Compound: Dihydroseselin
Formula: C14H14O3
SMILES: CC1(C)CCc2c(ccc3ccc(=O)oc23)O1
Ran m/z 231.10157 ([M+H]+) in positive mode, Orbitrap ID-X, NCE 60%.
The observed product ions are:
mz <- c(175.03906, 147.04385, 91.05390, 119.04888, 65.03831)
intensity <- c(100, 88, 73, 31, 4)
ion <- c("C10H7O3+", "C9H7O2+", "C7H7+", "C8H7O+", "C5H5+")
